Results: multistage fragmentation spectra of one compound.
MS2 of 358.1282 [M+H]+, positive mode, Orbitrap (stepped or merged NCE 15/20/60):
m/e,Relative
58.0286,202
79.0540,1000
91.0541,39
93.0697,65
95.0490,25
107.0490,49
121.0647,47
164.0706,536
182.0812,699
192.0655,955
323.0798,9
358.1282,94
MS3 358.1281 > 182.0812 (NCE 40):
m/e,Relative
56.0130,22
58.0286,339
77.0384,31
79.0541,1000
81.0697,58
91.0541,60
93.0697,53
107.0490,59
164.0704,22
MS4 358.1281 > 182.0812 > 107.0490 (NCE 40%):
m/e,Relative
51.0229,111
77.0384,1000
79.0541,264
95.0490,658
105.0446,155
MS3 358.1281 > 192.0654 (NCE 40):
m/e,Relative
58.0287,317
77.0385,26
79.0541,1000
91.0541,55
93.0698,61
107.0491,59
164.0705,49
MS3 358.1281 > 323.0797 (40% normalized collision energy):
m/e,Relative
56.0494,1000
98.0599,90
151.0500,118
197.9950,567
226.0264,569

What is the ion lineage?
C19H20NO6+ -(C10H8O3)-> C9H12NO3+ -(C2H5NO2)-> C7H7O+
C19H20NO6+ -(C9H10O3)-> C10H10NO3+
C19H20NO6+ -(CH7O)-> C18H13NO5+
Formula	C19H19NO6
Smiles	COc1ccc(C(=O)COC(=O)CN2C(=O)C3CC=CCC3C2=O)cc1
